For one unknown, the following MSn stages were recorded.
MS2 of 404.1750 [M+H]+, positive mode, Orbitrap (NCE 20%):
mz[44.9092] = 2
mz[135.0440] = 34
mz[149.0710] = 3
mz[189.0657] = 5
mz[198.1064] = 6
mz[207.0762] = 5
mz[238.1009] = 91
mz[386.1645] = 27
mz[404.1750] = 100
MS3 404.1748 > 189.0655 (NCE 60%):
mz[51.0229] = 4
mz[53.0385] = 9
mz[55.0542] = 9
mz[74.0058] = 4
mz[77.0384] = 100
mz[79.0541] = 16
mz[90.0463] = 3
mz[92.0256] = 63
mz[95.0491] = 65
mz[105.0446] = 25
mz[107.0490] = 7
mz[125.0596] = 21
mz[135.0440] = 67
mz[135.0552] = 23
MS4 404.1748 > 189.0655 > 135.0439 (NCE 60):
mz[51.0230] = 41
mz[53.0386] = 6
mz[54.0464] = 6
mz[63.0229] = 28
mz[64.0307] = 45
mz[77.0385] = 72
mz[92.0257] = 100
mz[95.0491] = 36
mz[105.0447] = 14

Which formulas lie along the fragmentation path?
C19H26N5O3S+ -(C9H17N3OS)-> C10H9N2O2+ -(C2H2N2)-> C8H7O2+
Which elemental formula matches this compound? C19H25N5O3S. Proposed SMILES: c1cc(C(=O)NNC(=O)CSc2nnc(C3CCCCC3)n2C)ccc1OC.
